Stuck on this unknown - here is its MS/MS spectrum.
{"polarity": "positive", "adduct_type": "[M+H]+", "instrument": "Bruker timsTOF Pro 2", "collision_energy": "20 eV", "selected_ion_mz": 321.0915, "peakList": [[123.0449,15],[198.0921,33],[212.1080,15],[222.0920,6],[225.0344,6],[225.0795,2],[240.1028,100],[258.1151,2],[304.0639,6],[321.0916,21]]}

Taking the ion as [M+H]+, the neutral mass is 321.0915 - 1.0073 = 320.0842 Da.
Formula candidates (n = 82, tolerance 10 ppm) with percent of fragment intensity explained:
C12H17FN2O5S 0.0 ppm, 100%
C15H14ClFN4O +0.6 ppm, 100%
C15H16N2O4S +3.6 ppm, 100%
Result: C15H16N2O4S (+3.6 ppm, RDBE 9). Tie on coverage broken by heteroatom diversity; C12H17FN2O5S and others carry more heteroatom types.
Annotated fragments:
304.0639 C15H14NO4S+, loss of ammonia (H3N)
240.1028 C15H14NO2+, loss of H3NO2S
212.1080 C14H14NO+, loss of CH3NO3S
198.0921 C13H12NO+, loss of C2H5NO3S
123.0449 C7H7O2+, loss of C8H10N2O2S
Here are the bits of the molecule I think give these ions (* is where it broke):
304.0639 *S(=O)(=O)c1ccc2c(c1)N(C(=O)c1cc(C)oc1C)CC2
240.1028 *c1ccc2c(c1)N(C(=O)c1cc(C)oc1C)CC2
123.0449 *C(=O)c1cc(C)oc1C
Identified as Cc1cc(C(=O)N2CCc3ccc(S(N)(=O)=O)cc32)c(C)o1 (molecular formula C15H16N2O4S).
